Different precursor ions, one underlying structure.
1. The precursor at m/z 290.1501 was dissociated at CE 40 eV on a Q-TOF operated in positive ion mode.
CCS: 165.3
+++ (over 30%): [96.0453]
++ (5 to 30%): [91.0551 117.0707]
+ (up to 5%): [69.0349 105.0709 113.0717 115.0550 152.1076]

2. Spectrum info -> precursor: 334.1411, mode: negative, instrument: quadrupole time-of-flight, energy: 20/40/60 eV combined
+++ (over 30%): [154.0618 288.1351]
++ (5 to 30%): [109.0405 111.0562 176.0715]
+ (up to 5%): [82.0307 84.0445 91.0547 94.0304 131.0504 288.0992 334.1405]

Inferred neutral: 289.1428 from 290.1501 as [M+H]+, 289.1429 from 334.1411 as [M+HCOO]-
Q: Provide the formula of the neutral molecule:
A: C15H19N3O3
Q: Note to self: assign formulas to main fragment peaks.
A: from the [M+HCOO]- precursor, 288.1351 C15H18N3O3-, 176.0715 C10H10NO2-, 154.0618 C6H8N3O2-, 111.0562 C5H7N2O-, 109.0405 C5H5N2O-
Q: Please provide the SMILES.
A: Cc1ocnc1CNC(=O)NC(CO)Cc1ccccc1
Q: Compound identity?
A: 1-[(2S)-1-hydroxy-3-phenylpropan-2-yl]-3-[(5-methyl-1,3-oxazol-4-yl)methyl]urea
